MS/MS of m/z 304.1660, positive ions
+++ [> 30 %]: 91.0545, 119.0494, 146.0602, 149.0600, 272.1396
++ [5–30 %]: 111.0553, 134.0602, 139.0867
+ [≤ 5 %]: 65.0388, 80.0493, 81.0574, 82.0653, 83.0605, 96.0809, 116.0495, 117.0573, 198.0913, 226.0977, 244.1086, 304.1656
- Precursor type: [M+H]+
- Monoisotopic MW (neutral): 303.1583
- Give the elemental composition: C16H21N3O3
- Annotated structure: COCc1ccccc1C(=O)N1CCC2C(C1)NC(=O)N2C
- Molecule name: (3aR,7aS)-5-[2-(methoxymethyl)benzoyl]-1-methyl-octahydro-1H-imidazo[4,5-c]pyridin-2-one
- Which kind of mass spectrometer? Bruker timsTOF Pro 2
- Energy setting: stepped 20/40/60 eV
- CCS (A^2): 162.0
